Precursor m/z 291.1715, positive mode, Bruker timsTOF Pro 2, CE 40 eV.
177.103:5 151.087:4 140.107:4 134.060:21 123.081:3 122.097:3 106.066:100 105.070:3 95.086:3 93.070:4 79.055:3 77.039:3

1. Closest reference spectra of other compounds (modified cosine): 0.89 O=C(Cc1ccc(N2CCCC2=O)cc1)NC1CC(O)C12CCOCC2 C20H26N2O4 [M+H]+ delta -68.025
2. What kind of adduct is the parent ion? [M+H]+
3. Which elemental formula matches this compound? C16H22N2O3
4. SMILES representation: O=C(CCc1ccncc1)NC1CC(O)C12CCOCC2
5. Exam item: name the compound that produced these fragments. N-[(1R,3R)-3-hydroxy-7-oxaspiro[3.5]nonan-1-yl]-3-(pyridin-4-yl)propanamide
